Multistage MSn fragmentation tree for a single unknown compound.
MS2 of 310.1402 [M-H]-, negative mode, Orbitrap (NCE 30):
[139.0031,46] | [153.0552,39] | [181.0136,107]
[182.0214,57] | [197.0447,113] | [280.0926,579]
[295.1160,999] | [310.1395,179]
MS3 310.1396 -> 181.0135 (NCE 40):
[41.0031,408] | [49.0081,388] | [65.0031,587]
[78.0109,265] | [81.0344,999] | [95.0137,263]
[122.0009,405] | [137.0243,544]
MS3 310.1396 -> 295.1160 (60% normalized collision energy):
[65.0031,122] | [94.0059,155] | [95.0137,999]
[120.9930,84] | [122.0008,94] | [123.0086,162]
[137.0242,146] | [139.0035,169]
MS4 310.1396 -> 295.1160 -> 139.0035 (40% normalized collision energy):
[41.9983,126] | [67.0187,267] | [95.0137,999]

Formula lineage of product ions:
C14H20N3O5- -(C6H15N3)-> C8H5O5-
C14H20N3O5- -(CH3)-> C13H17N3O5-
{"formula": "C14H21N3O5", "class": "Benzene and substituted derivatives / Benzoic acids and derivatives", "np_class": "Shikimates and Phenylpropanoids; Phenolic acids (C6-C1); Simple phenolic acids", "smiles": "COc1cc(C(=O)OCCCCN=C(N)N)cc(OC)c1O", "name": "Leonurine", "reported_from": "Leonurus sibiricus"}
